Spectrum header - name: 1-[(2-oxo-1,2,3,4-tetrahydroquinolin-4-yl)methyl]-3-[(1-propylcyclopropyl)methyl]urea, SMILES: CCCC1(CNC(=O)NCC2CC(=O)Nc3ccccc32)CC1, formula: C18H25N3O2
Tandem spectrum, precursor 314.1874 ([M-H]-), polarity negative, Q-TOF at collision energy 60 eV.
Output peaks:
144.0449 999
116.0510 535
158.0608 406
146.0612 299
128.0522 267
92.0513 143
CCS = 178.1
